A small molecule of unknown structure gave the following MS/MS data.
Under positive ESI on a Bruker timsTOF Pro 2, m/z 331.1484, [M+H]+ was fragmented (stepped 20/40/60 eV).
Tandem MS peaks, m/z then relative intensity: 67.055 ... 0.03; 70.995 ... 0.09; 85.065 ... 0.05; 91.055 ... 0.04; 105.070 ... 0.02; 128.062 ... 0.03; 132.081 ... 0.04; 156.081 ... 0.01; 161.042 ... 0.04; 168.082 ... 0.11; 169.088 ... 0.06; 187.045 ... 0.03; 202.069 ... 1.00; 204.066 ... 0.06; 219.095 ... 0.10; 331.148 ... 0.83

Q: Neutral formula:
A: C18H22N2O2S
Q: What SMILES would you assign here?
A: O=C(NCc1csc(CCc2ccccc2)n1)C1CCCOC1
